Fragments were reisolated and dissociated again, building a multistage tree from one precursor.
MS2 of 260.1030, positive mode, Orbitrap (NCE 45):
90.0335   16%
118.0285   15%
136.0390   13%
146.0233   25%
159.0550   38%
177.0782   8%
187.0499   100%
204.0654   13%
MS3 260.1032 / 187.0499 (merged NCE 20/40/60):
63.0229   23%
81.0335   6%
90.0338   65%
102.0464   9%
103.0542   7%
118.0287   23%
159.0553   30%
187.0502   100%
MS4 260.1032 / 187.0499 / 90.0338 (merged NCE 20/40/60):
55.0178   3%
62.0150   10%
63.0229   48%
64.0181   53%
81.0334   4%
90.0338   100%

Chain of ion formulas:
C13H14N3O3+, minus C3H7NO gives C10H7N2O2+, minus C4H3NO2 gives C6H4N+
{"adduct": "[M+H]+", "formula": "C13H13N3O3", "smiles": "Cc1nnc(-c2cccc(C(=O)N3CC(O)C3)c2)o1"}
